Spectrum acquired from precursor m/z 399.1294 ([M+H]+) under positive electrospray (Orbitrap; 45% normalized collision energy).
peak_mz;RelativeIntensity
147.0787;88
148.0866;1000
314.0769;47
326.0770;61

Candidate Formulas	C17H20F2N4O3S (-0.7 ppm), C18H26Cl2F2O3 (-1.5 ppm), C14H21F3N4O4S (-3.6 ppm), C12H15F5N8O2 (-4.2 ppm); 87 CHNOPSFCl formulas within 5 ppm
Formula	C17H20F2N4O3S
Name	N-{[5-(2,4-DIFLUOROBENZENESULFONYL)-3-METHYL-3H,4H,5H,6H,7H-IMIDAZO[4,5-C]PYRIDIN-2-YL]METHYL}PROPANAMIDE
Smiles	C1CN(S(=O)(=O)c2ccc(F)cc2F)Cc2c1nc(CNC(=O)CC)n2C
